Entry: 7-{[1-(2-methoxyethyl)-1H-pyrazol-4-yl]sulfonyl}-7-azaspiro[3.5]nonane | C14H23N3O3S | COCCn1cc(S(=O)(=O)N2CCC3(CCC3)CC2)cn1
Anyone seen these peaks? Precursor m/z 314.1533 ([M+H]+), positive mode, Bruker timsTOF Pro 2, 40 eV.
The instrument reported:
191.0313 70
189.0336 999
159.0228 94
130.9916 258 C3H3N2O2S+
124.1124 375 C8H14N+
96.0819 95 C6H10N+
95.0858 126 C7H11+
82.0652 637 C5H8N+
CCS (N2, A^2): 171.2
